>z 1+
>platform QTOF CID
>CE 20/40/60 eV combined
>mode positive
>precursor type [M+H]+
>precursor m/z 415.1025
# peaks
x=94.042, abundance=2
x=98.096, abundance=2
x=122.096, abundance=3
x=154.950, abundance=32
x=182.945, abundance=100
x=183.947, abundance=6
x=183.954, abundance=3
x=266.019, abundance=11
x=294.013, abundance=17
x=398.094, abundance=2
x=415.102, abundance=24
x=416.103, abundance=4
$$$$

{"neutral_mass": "414.0943", "formula": "C21H23BrN2O2", "precursor_ion": "C21H24BrN2O2+", "smiles": "CCc1ccc(NC(=O)C2CCN(C(=O)c3ccc(Br)cc3)CC2)cc1"}
